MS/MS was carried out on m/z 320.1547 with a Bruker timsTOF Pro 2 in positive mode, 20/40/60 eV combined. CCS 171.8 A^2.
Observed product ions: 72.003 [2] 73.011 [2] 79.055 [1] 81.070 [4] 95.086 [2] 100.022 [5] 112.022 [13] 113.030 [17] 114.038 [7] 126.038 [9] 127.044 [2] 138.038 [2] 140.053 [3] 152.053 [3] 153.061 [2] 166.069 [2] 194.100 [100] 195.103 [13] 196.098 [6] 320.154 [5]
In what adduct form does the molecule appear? [M+H]+. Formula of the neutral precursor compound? C15H21N5OS. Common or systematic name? N-[1-(4-methyl-1,3-thiazol-2-yl)cycloheptyl]-2-(1H-1,2,4-triazol-1-yl)acetamide. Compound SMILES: Cc1csc(C2(NC(=O)Cn3cncn3)CCCCCC2)n1.
